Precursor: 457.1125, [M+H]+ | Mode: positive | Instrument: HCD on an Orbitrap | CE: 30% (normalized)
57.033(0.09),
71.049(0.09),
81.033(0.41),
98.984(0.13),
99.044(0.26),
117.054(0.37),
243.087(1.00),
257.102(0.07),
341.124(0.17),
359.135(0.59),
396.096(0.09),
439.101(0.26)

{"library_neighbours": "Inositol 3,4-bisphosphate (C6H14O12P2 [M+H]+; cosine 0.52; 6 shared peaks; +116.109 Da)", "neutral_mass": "456.1046", "candidate_formulas": "C29H22Cl2O (+1.0 ppm), C17H21N4O9P (+1.3 ppm), C18H14F2N10OS (+2.5 ppm), C16H26ClN2O9P (-2.7 ppm), C21H26Cl2F4S (-3.5 ppm); 188 CHNOPSFCl formulas within 5 ppm", "formula": "C17H21N4O9P", "fragments": "359.135 C17H19N4O5+; 243.087 C12H11N4O2+; 81.033 C5H5O+", "name": "flavin mononucleotide", "smiles": "Cc1cc2nc3c(=O)[nH]c(=O)nc-3n(CC(O)C(O)C(O)COP(=O)(O)O)c2cc1C", "main_genus": "Homo"}
